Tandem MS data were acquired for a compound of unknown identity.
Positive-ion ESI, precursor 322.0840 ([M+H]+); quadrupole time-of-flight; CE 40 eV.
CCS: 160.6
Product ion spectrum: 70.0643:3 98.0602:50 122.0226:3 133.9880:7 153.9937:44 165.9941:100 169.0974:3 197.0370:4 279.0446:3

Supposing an [M+H]+ ion, M works out to 322.0840 - 1.0073 = 321.0767 Da.
Taking C12H14F3N3O2S from the 71 candidates at 10 ppm (+2.6 ppm error, RDBE 6).
Key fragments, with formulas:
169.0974 C8H13N2O2+, loss of C4H2F3NS
165.9941 C5H3F3NS+, loss of C7H12N2O2
153.9937 C4H3F3NS+, loss of C8H12N2O2
122.0226 C6H4NO2+, loss of C6H11F3N2S
98.0602 C5H8NO+, loss of C7H7F3N2OS
70.0643 C4H8N+, loss of C8H7F3N2O2S; pyrrolinium (proline/pyrrolidine immonium)
Answer: C12H14F3N3O2S, c1(CN(C)C(=O)C2CC(=O)N(C)C2)nc(C(F)(F)F)cs1
